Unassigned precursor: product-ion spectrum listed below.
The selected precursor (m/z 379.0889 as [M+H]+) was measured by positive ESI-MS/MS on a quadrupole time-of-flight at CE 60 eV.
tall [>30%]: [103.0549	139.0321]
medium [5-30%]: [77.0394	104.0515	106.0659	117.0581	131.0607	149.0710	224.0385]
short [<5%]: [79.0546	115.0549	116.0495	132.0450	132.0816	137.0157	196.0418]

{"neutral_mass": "378.0805", "precursor_ion": "C18H20ClN2O3S+", "fragments": "149.0710 C8H9N2O+; 117.0581 C8H7N+; 106.0659 C7H8N+; 103.0549 C8H7+; 77.0394 C6H5+", "diagnostic_ions": "77.0394 = phenyl", "formula": "C18H19ClN2O3S", "rdbe": "10", "groups": "amide; aniline nitrogen; sulfonamide; benzene ring; aryl chloride", "smiles": "CC(NC(=O)c1cccc(N2CCCS2(=O)=O)c1)c1ccc(Cl)cc1"}
